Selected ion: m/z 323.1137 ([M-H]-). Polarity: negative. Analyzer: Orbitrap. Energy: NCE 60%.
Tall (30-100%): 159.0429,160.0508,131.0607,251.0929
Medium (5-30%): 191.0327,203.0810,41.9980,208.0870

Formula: C17H16N4O3
Smiles: COCC(=O)Nc1ccc(-n2c(C)nc3ncccc3c2=O)cc1
